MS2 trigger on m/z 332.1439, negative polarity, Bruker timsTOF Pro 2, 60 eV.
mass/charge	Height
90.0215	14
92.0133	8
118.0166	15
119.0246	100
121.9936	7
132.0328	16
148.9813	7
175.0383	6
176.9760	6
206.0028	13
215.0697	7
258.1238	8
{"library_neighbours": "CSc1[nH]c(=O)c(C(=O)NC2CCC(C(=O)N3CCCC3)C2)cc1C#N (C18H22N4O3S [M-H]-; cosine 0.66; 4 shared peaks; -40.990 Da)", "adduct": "[M-H]-", "neutral_mass": "333.1511", "candidate_formulas": "C8H25FN7O2PS (-0.1 ppm), C17H23N3O2S (+0.2 ppm), C16H25ClFNO3 (+1.4 ppm), C19H21F2NO2 (-8.6 ppm), C14H24ClF4NO (+8.8 ppm); 46 CHNOPSFCl formulas within 10 ppm", "formula": "C17H23N3O2S", "fragments": "119.0246 C6H3N2O-, 118.0166 C6H2N2O-, 90.0215 C5H2N2-", "smiles": "c1(C#N)cc(C(=O)NCC2(CC(C)C)CCC2)c(=O)[nH]c1SC"}
